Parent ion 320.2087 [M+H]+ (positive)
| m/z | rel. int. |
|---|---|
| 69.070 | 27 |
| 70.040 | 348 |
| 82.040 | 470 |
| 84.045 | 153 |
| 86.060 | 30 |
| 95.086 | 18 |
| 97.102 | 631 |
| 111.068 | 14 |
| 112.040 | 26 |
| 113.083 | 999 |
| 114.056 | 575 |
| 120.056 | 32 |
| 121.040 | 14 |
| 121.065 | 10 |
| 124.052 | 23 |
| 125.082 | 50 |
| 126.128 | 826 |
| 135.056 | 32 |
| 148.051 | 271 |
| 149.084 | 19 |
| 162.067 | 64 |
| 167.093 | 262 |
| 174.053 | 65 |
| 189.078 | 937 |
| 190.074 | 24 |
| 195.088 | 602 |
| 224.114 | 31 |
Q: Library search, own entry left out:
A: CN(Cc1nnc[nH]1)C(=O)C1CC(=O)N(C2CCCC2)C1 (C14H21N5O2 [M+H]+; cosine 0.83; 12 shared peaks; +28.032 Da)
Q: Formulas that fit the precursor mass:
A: C13H26FN5O3 (-1.7 ppm), C16H25N5O2 (+1.9 ppm), C15H29NO6 (+6.1 ppm); 11 CHNOPSFCl formulas within 10 ppm
Q: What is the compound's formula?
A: C16H25N5O2
Q: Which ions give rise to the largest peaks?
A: 195.088 C8H11N4O2+, 189.078 C9H9N4O+, 126.128 C8H16N+, 114.056 C5H8NO2+, 113.083 C4H9N4+, 97.102 C7H13+, 82.040 C3H4N3+, 70.040 C2H4N3+
Q: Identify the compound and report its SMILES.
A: CC1CCC(N2CC(C(=O)N(C)Cc3nnc[nH]3)CC2=O)CC1
Q: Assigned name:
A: N-methyl-1-(4-methylcyclohexyl)-5-oxo-N-[(4H-1,2,4-triazol-3-yl)methyl]pyrrolidine-3-carboxamide
Q: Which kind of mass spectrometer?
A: Bruker timsTOF Pro 2
Q: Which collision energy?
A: 40 eV
Q: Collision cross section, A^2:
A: 179.6
